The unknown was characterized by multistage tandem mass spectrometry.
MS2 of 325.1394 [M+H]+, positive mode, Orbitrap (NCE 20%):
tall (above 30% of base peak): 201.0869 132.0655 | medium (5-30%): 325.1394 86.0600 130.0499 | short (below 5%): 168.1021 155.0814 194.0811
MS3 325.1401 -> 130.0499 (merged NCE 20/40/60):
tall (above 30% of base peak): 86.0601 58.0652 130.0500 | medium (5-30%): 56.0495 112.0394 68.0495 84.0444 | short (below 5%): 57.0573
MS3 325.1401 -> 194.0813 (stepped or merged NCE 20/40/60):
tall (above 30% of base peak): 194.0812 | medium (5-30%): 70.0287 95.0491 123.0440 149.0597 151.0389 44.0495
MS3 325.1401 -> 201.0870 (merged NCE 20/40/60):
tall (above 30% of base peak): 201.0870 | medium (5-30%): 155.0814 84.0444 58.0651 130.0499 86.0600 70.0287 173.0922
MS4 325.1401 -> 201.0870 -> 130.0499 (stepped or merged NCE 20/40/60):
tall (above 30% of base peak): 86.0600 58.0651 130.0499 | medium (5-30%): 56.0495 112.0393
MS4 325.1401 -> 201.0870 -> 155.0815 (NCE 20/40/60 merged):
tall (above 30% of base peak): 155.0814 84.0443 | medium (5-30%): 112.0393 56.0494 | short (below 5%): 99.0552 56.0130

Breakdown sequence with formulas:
C15H21N2O6+ -(C10H13NO3)-> C5H8NO3+
C15H21N2O6+ -(C5H9NO3)-> C10H12NO3+
C15H21N2O6+ -(C7H8O2)-> C8H13N2O4+ -(C3H5NO)-> C5H8NO3+
C15H21N2O6+ -(C7H8O2)-> C8H13N2O4+ -(CH2O2)-> C7H11N2O2+
Question: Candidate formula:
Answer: C15H20N2O6
Question: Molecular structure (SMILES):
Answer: COc1ccc(OCCNC(=O)N2CCOC(C(=O)O)C2)cc1
